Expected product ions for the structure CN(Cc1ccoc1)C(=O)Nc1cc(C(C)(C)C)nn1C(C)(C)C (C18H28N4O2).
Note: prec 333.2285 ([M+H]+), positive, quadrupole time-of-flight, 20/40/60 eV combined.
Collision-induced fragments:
#1 333.2296,3 <C18H29N4O2+>
#2 277.1673,100 <C14H21N4O2+>
#3 246.1248,6 <C13H16N3O2+>
#4 220.1449,59 <C12H18N3O+>
#5 166.0982,7 <C8H12N3O+>
#6 152.1189,18
#7 96.0559,2
#8 81.0336,31 <C5H5O+>
Collision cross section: 183.7
